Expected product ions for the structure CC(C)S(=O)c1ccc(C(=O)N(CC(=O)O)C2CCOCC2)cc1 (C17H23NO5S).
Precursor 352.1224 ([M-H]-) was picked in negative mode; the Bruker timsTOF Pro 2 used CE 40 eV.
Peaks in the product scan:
LARGE: 123.999 / 236.075 / 125.007 / 264.070 | MEDIUM: 138.015 / 108.004 / 167.054 / 109.012 / 220.081 / 232.097 / 158.082 / 204.104 / 180.013 / 151.993 / 148.040 / 97.012 / 248.076 / 106.996
CCS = 189.7
